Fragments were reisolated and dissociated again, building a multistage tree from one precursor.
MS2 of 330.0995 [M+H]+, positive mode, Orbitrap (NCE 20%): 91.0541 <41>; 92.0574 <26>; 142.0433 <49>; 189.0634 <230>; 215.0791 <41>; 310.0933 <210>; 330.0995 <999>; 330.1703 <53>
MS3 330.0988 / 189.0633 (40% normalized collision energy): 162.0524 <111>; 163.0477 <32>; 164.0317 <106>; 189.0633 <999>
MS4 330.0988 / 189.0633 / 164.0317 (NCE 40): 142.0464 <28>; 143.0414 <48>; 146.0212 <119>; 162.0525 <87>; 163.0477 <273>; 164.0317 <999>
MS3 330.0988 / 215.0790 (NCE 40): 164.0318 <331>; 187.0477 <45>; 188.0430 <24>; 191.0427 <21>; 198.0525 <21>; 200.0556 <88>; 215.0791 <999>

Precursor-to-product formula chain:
C13H15F3N5S+, minus C5H7N3S gives C8H8F3N2+
C13H15F3N5S+, minus C3H5N3S gives C10H10F3N2+
Determine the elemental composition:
C13H14F3N5S
Top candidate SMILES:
Cc1nsc(N2CCN(c3ccc(C(F)(F)F)cn3)CC2)n1
